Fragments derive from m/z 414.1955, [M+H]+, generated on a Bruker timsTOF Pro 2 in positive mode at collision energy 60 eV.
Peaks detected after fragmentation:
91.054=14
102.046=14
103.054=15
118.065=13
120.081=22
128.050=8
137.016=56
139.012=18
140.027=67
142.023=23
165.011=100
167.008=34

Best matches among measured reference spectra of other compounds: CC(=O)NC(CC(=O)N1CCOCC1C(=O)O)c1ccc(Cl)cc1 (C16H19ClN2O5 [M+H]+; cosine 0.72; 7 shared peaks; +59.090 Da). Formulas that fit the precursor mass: C13H31N7O4S2 (+0.8 ppm), C23H28ClN3O2 (+2.9 ppm), C20H29ClF5N (-6.4 ppm); 97 CHNOPSFCl formulas within 10 ppm. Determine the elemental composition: C23H28ClN3O2. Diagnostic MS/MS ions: 91.054 = benzyl/tropylium. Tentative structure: CC(=O)NC(CC(=O)NCC(c1ccccc1)N1CCCC1)c1ccc(Cl)cc1. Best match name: 3-(4-chlorophenyl)-3-acetamido-N-[2-phenyl-2-(pyrrolidin-1-yl)ethyl]propanamide.
